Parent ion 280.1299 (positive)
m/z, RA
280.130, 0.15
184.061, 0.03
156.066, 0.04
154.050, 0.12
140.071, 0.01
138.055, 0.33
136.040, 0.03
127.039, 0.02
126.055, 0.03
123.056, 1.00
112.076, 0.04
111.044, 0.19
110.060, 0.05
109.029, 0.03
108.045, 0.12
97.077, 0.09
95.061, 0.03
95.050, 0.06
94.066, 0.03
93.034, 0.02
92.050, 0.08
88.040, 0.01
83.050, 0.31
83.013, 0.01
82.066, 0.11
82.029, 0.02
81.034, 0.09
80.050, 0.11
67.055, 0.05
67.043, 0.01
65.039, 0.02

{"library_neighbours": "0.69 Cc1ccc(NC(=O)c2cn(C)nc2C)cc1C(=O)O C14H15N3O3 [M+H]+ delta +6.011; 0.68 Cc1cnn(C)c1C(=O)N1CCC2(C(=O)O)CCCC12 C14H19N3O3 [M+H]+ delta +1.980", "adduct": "[M+H]+", "formula": "C13H17N3O4", "smiles": "Cc1cnn(C)c1C(=O)N1CC2COCC2(C(=O)O)C1", "instrument": "Bruker timsTOF Pro 2", "collision_energy": "40 eV", "ccs": "162.5"}
